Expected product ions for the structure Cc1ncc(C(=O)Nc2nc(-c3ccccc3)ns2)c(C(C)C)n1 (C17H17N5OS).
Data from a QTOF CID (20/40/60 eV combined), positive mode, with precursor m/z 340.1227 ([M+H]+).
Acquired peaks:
<pre>
94.0660: 24
104.0504: 5 [C7H6N+]
118.0661: 2 [C8H8N+]
122.0609: 7
135.0925: 4 [C8H11N2+]
136.0223: 19
145.0769: 5 [C9H9N2+]
163.0874: 100 [C9H11N2O+]
178.0442: 38 [C8H8N3S+]
237.0810: 2
340.1231: 73 [C17H18N5OS+]
</pre>
